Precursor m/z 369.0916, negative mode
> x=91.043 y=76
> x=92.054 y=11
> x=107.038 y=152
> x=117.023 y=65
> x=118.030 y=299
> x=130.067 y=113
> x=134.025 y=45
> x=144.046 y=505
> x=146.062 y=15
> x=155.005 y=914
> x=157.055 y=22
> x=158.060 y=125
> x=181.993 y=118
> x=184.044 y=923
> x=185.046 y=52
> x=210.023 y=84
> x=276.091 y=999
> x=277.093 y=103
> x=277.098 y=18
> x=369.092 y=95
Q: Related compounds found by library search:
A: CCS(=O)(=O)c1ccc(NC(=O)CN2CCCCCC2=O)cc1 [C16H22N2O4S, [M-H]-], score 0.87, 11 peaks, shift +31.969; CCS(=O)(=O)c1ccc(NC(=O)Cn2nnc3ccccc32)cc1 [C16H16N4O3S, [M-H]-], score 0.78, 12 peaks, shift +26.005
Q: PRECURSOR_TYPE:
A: [M-H]-
Q: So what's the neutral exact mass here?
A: 370.0987
Q: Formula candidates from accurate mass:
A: C19H18N2O4S (+0.4 ppm), C14H21F2O7P (-1.1 ppm), C25H13F3 (+5.2 ppm); 138 CHNOPSFCl formulas within 10 ppm
Q: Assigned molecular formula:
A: C19H18N2O4S
Q: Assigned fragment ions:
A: 276.091 C17H12N2O2-, 184.044 C8H10NO2S-, 181.993 C7H4NO3S-, 158.060 C10H8NO-, 155.005 C6H5NO2S-, 144.046 C9H6NO-, 130.067 C9H8N-, 118.030 C7H4NO-
Q: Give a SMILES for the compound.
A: O=C1c2ccccc2C(=C)N1CC(=O)Nc1ccc(S(=O)(=O)CC)cc1
Q: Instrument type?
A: Bruker timsTOF Pro 2
Q: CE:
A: 40 eV
Q: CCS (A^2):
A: 193.5
